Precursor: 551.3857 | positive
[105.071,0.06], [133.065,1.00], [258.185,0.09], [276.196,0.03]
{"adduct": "[2M+H]+", "formula": "C17H25NO2", "fragments": "258.185 C17H24NO+; 133.065 C9H9O+; 105.071 C8H9+", "smiles": "CCCC1(O)CCN(C(=O)c2c(C)cccc2C)CC1", "instrument": "Bruker timsTOF Pro 2", "collision_energy": "60 eV", "ccs": "242.5"}
